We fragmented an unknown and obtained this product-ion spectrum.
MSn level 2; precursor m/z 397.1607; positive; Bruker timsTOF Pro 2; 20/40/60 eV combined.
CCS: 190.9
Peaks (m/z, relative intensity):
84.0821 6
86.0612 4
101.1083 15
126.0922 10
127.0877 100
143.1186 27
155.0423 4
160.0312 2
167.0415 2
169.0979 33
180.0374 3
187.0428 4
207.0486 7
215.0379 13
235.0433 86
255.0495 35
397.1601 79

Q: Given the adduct [M+H]+, what is the neutral mass? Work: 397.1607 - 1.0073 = 396.1534 Da.
Formula: C17H19F3N6O2, +3.2 ppm, RDBE 10 (one of 134 candidates at 10 ppm).
Assign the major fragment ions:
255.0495 C10H6F3N4O+, loss of C7H14N2O
169.0979 C8H13N2O2+, loss of C9H7F3N4
143.1186 C7H15N2O+, loss of C10H5F3N4O
127.0877 C6H11N2O+, loss of C11H9F3N4O
126.0922 C7H12NO+, loss of C10H8F3N5O
101.1083 C5H13N2+, loss of C12H7F3N4O2
86.0612 C4H8NO+, loss of C13H12F3N5O
84.0821 C5H10N+, loss of C12H10F3N5O2
Taken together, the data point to CC(=O)N1CCN(C(=O)Nc2ccn(-c3ncccc3C(F)(F)F)n2)C(C)C1 (C17H19F3N6O2).
